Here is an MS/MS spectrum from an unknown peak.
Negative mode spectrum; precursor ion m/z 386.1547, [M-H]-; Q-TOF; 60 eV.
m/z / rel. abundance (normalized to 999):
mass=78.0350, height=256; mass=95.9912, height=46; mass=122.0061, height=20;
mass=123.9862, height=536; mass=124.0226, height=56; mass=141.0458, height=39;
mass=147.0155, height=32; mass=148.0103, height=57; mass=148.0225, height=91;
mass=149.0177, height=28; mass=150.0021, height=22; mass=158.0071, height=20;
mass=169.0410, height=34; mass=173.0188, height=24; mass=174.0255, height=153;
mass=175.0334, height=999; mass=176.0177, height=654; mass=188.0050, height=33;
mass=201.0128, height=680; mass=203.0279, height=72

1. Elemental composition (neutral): C20H25N3O3S
2. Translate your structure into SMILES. CC(C)OC1CCC(NC(=O)c2sccc2NC(=O)c2ccncc2)CC1
